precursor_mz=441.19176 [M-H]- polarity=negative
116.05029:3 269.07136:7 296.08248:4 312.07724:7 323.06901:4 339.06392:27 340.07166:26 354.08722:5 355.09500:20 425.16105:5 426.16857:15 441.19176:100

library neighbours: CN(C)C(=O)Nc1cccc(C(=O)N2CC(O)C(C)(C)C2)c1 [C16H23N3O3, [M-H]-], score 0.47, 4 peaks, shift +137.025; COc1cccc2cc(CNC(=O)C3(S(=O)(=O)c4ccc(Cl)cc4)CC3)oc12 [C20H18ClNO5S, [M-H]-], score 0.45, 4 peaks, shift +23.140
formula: C26H26N4O3
class: Organoheterocyclic compounds > Indoles and derivatives > N-alkylindoles
smiles: COc1ccc2c(c1)c(C1=C(c3c[nH]c4ccccc34)C(=O)NC1=O)cn2CCCN(C)C
instrument: Orbitrap ID-X
collision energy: stepped or merged NCE 20/45/60
